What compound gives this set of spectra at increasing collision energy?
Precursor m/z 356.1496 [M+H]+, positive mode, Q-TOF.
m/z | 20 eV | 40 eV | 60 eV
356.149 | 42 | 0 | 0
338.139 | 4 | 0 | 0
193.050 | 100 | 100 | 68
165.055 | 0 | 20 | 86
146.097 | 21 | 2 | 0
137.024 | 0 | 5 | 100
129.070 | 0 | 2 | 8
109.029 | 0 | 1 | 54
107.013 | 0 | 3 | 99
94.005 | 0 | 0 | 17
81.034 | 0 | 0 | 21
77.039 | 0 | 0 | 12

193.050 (C10H9O4+) dominates at low energy and 137.024 (C7H5O3+) at high energy.
Formula: C20H21NO5
Smiles: COc1cc(C(=O)N2CCc3ccccc3C2CO)cc2c1OCCO2
